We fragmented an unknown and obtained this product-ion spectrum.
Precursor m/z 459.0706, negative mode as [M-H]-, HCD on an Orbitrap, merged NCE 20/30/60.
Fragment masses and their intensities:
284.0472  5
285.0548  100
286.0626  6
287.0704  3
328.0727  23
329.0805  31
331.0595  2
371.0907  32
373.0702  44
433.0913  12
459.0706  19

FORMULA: C25H16O9
SMILES: O=C(C)Oc1ccc2c(c1)Oc1cc(OC(C)=O)ccc1C21OC(=O)c2cc(C(=O)O)ccc21
NAME: 5-Carboxyfluorescein diacetate
